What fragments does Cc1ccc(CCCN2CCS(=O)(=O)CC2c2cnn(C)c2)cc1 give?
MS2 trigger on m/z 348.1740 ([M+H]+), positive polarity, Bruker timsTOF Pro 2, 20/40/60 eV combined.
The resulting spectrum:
# abundant (30-100%)
105.070	348.175
# less abundant (5-30%)
79.054	107.061	108.068	109.077	117.071	176.144	230.096
# low abundance (0-5%)
77.039	103.055	187.054
Ion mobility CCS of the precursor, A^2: 187.5
